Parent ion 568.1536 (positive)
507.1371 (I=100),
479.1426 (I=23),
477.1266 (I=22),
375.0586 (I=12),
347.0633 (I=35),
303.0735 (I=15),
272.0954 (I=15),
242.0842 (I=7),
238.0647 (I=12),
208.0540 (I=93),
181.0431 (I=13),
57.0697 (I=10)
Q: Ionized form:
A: [M+H]+
Q: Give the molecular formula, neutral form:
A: C23H29N5O8S2
Q: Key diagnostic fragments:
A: 57.0697 = butyl cation
Q: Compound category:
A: Organoheterocyclic compounds > Lactams > Beta lactams
Q: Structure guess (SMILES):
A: CCC=C(C(=O)NC1C(=O)N2C(C(=O)OCOC(=O)C(C)(C)C)=C(COC(N)=O)CSC12)c1csc(N)n1
Q: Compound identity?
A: Cefcapene pivoxil
Q: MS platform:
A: Orbitrap ID-X
Q: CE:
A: 15% (normalized)
